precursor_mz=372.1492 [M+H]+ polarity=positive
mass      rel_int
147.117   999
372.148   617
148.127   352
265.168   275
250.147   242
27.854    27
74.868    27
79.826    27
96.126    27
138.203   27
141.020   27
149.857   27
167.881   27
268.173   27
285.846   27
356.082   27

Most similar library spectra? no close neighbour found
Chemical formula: C18H21N5O2S
What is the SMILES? Cc1c(C)c(C)c(S(=O)(=O)Nc2cccc(-c3nnn[nH]3)c2)c(C)c1C
Give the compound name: 2,3,4,5,6-pentamethyl-N-[3-(1H-1,2,3,4-tetrazol-5-yl)phenyl]benzene-1-sulfonamide
Which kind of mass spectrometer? Bruker timsTOF Pro 2
Energy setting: 20 eV
Collision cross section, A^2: 201.8
